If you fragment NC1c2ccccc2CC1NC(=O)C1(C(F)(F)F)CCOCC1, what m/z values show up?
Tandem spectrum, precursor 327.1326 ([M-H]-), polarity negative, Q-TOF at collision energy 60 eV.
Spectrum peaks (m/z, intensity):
strong (>30%): 93.0355 145.0784
medium (5-30%): 116.0490 156.0407 222.0803 97.0423
weak (<5%): 113.0433
